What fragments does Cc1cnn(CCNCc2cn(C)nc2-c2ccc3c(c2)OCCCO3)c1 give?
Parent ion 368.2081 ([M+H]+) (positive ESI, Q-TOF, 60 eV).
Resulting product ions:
185.0718 : 100
157.0770 : 81
173.0723 : 74
202.0738 : 72
243.1133 : 67
145.0773 : 64
187.0523 : 58
174.0554 : 53
130.0656 : 46
116.0498 : 40
161.0474 : 35
215.0830 : 35
202.0866 : 34
160.0397 : 28
146.0604 : 27
144.0450 : 24
